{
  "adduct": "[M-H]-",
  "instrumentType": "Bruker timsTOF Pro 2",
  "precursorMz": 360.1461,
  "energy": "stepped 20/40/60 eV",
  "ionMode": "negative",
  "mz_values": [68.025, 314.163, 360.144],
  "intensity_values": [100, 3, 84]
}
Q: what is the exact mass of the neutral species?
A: 361.1539
Q: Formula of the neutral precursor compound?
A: C20H19N5O2
Q: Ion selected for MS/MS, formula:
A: C20H18N5O2-
Q: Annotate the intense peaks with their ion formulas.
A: 68.025 C2H2N3-
Q: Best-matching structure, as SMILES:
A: O=C(NC1CC(=O)N(c2ccccc2)C1)c1ccccc1Cn1cncn1
